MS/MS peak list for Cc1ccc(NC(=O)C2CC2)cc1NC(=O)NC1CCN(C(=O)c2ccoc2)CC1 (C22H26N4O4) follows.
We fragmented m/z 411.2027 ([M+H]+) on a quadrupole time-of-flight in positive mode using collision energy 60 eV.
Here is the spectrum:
over 30%: 123.0922, 95.0130
5 to 30%: 191.1179, 149.0715, 108.0687, 106.0654
Ion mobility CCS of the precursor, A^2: 190.6
